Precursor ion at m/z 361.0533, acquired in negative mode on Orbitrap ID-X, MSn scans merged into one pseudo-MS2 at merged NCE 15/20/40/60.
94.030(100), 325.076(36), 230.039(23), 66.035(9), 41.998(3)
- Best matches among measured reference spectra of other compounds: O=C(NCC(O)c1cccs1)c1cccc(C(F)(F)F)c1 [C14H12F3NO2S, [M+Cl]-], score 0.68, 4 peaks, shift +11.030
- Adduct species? [M+Cl]-
- Candidate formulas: C16H20ClO3P (+0.1 ppm), C8H16ClFN8OS (-0.4 ppm), C16H14N4O2S (+0.5 ppm), C15H16ClFN2O3 (+1.7 ppm), C13H18ClF3N2S (+2.4 ppm); 39 CHNOPSFCl formulas within 5 ppm
- What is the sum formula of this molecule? C16H14N4O2S
- Any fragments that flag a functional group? 41.998 = cyanate
- Proposed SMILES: O=C(c1cc(-c2cccs2)[nH]n1)N1CC(Oc2cccnc2)C1
